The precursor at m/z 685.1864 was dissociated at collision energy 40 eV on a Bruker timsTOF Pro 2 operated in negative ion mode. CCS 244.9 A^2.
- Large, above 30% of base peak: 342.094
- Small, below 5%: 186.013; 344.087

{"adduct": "[2M-H]-", "neutral_mass": "343.0987", "formula": "C16H19ClFNO4", "precursor_ion": "C32H37Cl2F2N2O8-", "fragments": "186.013 C8H6ClFNO-", "smiles": "Cc1ccc(C(=O)NCC(C(=O)O)C2CCOCC2)c(F)c1Cl"}
